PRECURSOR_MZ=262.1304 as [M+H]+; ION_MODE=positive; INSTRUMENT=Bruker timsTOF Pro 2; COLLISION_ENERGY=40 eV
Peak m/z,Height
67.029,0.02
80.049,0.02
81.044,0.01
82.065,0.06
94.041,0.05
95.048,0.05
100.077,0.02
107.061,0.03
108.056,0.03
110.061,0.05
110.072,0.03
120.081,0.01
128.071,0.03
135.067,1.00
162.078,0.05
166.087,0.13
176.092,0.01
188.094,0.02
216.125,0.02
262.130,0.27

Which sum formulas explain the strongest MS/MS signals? 135.067 C6H7N4+, 110.061 C6H8NO+, 82.065 C5H8N+. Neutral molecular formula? C12H15N5O2. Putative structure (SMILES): Cc1nc2ccc(N3CCCC(C(=O)O)C3)nn2n1. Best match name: 1-{2-methyl-[1,2,4]triazolo[1,5-b]pyridazin-6-yl}piperidine-3-carboxylic acid.
